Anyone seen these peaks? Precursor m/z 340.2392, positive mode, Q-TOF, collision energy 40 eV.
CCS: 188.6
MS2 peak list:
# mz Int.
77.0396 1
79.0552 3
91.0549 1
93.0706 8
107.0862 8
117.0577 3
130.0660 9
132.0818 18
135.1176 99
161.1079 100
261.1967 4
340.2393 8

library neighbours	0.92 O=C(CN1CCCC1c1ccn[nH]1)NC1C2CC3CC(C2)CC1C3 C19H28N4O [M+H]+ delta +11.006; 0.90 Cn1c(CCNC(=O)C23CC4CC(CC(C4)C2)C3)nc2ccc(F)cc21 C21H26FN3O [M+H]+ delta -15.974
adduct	[M+H]+
neutral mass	339.2311
formula	C21H29N3O
name	N-(adamantan-2-yl)-2-[2-(pyridin-3-yl)pyrrolidin-1-yl]acetamide
smiles	O=C(CN1CCCC1c1cccnc1)NC1C2CC3CC(C2)CC1C3
